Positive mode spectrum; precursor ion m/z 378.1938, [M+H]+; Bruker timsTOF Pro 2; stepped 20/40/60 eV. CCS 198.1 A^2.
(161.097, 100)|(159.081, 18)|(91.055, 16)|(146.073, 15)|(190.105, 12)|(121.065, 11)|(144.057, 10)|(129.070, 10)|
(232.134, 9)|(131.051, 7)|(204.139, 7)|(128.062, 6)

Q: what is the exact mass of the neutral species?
377.1852
Suggest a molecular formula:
C21H23N5O2
Assign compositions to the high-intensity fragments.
232.134 C14H18NO2+; 161.097 C11H13O+; 159.081 C11H11O+; 144.057 C8H6N3+; 131.051 C9H7O+; 129.070 C10H9+; 121.065 C8H9O+; 91.055 C7H7+
What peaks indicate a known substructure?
91.055 = benzyl/tropylium
Any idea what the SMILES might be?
COc1cccc(C2CC(N(C)C(=O)Cn3nnc(-c4ccccc4)n3)C2)c1
Record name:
N-methyl-2-(5-phenyl-2H-1,2,3,4-tetrazol-2-yl)-N-[(1r,3r)-3-(3-methoxyphenyl)cyclobutyl]acetamide
